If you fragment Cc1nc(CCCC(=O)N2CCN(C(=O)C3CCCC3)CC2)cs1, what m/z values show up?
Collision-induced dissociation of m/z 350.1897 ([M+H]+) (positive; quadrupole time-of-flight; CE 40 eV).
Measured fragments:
69.070 35 C5H9+
87.092 70 C4H11N2+
112.022 92 C5H6NS+
140.054 896 C7H10NS+
168.048 999 C8H10NOS+
170.045 60
254.132 22 C12H20N3OS+
Ion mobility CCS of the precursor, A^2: 186.7
